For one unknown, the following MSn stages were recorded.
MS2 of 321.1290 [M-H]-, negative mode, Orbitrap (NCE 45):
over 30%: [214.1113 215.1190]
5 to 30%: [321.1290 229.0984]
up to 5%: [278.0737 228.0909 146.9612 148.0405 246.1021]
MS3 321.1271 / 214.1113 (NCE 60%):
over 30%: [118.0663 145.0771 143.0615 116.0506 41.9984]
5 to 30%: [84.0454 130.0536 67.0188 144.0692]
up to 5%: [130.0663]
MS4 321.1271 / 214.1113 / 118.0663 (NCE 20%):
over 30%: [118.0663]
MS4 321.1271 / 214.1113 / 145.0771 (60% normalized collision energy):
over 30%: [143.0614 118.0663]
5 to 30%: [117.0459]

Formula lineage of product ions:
C16H21N2O3S-, minus C3H7O2S gives C13H14N2O-, minus C5H6NO gives C8H8N-
C16H21N2O3S-, minus C3H7O2S gives C13H14N2O-, minus C4H5O gives C9H9N2-
Formula	C16H22N2O3S
Smiles	CC(C)S(=O)(=O)Nc1ccc2c(c1)CN(C(=O)C1CC1)CC2
